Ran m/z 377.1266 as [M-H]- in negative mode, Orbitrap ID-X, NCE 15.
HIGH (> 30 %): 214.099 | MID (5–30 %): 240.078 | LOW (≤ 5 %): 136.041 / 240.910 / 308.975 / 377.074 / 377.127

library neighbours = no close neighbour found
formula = C20H18N4O4
smiles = O=C(Nc1ccc2c(c1)OCO2)Nc1ccc2nc3n(c(=O)c2c1)CCCC3
name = 3-(2H-1,3-BENZODIOXOL-5-YL)-1-{11-OXO-6H,7H,8H,9H,11H-PYRIDO[2,1-B]QUINAZOLIN-2-YL}UREA
